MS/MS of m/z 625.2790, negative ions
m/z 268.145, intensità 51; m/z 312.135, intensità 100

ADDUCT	[2M-H]-
FORMULA	C17H19N3O3
FRAGMENTS	312.135 C17H18N3O3-; 268.145 C16H18N3O-
SMILES	Cn1nccc1C(NC(=O)C1CCc2ccccc2C1)C(=O)O
INSTRUMENT	Bruker timsTOF Pro 2
COLLISION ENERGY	20 eV
CCS	251.4
